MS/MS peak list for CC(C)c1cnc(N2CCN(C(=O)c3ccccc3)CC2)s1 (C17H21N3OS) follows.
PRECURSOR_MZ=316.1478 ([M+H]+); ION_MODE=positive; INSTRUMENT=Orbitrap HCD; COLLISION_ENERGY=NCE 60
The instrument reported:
+++ (above 30% of base peak): [95.049, 105.034 [C7H5O+]]
++ (5-30%): [77.039 [C6H5+]]
+ (below 5%): [51.023 [C4H3+], 53.039 [C4H5+]]
